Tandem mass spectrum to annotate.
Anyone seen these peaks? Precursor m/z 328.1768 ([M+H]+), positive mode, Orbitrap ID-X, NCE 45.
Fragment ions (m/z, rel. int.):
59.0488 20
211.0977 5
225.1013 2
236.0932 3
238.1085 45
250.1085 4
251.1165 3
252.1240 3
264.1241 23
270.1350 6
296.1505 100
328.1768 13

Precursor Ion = C17H22N5O2+
Neutral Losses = CH4O (methanol) to 296.1505
Formula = C17H21N5O2
Groups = methoxy, aniline nitrogen, benzene ring, pyrazole, pyrimidine
Smiles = COCCN(CCOC)c1ncnc2c1cnn2-c1ccccc1
